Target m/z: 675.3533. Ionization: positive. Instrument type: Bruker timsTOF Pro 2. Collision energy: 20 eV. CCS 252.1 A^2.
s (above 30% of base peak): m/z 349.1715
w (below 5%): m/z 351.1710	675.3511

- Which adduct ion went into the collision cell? [2M+Na]+
- what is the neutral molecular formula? C14H25F3N2O3
